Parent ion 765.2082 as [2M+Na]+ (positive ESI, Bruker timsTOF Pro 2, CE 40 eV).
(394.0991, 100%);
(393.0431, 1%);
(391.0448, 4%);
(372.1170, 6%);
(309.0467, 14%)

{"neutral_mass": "371.1093", "formula": "C16H16F3N3O4", "rdbe": "9"}
